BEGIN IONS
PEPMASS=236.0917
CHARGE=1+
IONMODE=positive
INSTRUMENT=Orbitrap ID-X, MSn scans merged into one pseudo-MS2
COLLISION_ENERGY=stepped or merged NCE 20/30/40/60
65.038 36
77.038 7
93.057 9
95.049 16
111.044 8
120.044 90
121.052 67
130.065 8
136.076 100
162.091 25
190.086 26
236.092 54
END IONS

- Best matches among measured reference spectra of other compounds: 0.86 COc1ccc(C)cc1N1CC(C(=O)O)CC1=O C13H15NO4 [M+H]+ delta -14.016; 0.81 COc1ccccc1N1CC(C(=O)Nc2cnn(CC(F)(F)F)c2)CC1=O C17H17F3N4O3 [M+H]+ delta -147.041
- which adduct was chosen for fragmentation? [M+H]+
- What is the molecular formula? C12H13NO4
- Precursor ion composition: C12H14NO4+
- Give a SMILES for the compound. COc1ccccc1N1CC(C(=O)O)CC1=O
